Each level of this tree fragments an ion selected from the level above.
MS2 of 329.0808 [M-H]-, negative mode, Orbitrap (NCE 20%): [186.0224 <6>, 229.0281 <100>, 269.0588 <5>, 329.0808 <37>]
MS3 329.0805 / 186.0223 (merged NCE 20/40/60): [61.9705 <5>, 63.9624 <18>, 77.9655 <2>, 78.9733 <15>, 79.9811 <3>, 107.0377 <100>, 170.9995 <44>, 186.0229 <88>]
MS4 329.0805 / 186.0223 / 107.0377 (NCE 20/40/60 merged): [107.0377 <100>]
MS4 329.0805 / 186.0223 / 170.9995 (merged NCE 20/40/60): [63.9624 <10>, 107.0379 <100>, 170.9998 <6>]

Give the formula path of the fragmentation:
C13H17N2O6S-, minus C6H9NO3 gives C7H8NO3S-, minus CH3O2S gives C6H5NO-
C13H17N2O6S-, minus C6H9NO3 gives C7H8NO3S-, minus CH3 gives C6H5NO3S-
{"formula": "C13H18N2O6S", "smiles": "c1c(S(=O)(=O)NC(C)(C)CC(=O)O)ccc(OC)c1C(N)=O"}
